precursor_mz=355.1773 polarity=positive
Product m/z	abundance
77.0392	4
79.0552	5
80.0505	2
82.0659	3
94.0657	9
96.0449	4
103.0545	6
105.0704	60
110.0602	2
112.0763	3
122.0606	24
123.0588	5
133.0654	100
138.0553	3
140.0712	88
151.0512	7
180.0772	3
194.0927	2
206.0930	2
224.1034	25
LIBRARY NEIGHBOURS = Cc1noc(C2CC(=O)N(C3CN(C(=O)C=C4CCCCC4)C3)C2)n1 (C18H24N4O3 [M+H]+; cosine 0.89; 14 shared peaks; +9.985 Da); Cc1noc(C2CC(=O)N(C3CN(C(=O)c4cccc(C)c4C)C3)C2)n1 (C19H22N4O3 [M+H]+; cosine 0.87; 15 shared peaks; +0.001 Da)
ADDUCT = [M+H]+
FORMULA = C19H22N4O3
FRAGMENTS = 151.0512 C7H7N2O2+; 133.0654 C9H9O+; 122.0606 C7H8NO+; 105.0704 C8H9+; 103.0545 C8H7+; 96.0449 C5H6NO+; 94.0657 C6H8N+; 77.0392 C6H5+
RDBE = 11
SMILES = Cc1ccc(C)c(C(=O)N2CC(N3CC(c4nc(C)no4)CC3=O)C2)c1
NAME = 1-[1-(2,5-dimethylbenzoyl)azetidin-3-yl]-4-(3-methyl-1,2,4-oxadiazol-5-yl)pyrrolidin-2-one
INSTRUMENT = Bruker timsTOF Pro 2
COLLISION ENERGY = 40 eV
CCS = 188.9
